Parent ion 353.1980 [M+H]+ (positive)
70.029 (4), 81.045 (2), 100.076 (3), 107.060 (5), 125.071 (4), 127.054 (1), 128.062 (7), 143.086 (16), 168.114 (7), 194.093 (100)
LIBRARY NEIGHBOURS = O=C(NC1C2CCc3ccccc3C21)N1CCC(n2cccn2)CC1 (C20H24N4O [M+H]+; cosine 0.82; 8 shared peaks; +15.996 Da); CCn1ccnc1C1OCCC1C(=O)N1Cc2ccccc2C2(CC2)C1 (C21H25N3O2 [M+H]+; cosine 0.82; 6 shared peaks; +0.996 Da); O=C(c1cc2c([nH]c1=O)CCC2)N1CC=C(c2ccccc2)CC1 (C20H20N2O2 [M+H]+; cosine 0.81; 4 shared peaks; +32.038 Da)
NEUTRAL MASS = 352.1899
FORMULA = C20H24N4O2
PRECURSOR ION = C20H25N4O2+
FRAGMENTS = 194.093 C9H12N3O2+, 168.114 C8H14N3O+, 143.086 C11H11+, 128.062 C10H8+, 125.071 C6H9N2O+, 107.060 C6H7N2+, 70.029 C3H4NO+
RDBE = 11
SMILES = O=C(NC1C2CCc3ccccc3C21)N1CCOC(Cn2cccn2)C1
INSTRUMENT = Bruker timsTOF Pro 2
COLLISION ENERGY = 40 eV
CCS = 187.2
